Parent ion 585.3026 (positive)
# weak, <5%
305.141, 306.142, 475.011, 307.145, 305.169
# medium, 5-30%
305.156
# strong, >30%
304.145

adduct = [2M+Na]+
formula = C14H23N3OS
instrument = Bruker timsTOF Pro 2
collision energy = 40 eV
ccs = 236.4
